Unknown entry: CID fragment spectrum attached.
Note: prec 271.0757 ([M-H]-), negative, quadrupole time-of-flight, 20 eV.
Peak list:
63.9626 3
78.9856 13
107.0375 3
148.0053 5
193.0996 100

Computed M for [M-H]-: 271.0757 + 1.0073 = 272.0830
Within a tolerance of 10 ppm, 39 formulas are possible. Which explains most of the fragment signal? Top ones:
C11H16N2O4S -0.4 ppm, 100%
C6H17ClN6O2S +2.8 ppm, 100%
C10H14FN4O2P -3.2 ppm, 97%
C8H17FN2O5S -4.6 ppm, 98%
Tied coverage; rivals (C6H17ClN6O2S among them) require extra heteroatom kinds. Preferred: C11H16N2O4S, -0.4 ppm, RDBE 5.
Proposed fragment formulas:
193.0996 C10H13N2O2-, loss of CH2O2S
78.9856 CH3O2S-, loss of C10H12N2O2
63.9626 O2S-, loss of C11H15N2O2
Fragment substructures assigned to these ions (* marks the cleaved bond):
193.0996 *N(C)CC(=O)Nc1cccc(OC)c1
78.9856 *S(C)(=O)=O
Result: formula C11H16N2O4S, SMILES c1ccc(OC)cc1NC(=O)CN(C)S(C)(=O)=O
